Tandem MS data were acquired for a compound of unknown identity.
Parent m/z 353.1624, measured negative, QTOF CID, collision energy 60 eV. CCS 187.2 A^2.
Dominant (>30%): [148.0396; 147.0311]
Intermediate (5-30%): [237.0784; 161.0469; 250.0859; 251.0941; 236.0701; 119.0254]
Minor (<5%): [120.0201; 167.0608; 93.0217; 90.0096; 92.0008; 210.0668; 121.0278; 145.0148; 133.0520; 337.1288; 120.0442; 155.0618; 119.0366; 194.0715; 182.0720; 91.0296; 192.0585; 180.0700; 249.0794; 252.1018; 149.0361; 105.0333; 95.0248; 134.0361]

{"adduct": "[M-H]-", "neutral_mass": "354.1692", "precursor_ion": "C19H21N4O3-", "formula": "C19H22N4O3", "groups": "aniline nitrogen, benzene ring, pyrimidine", "smiles": "Cc1noc2ncnc(NCc3cccc(COC4CCOCC4)c3)c12"}
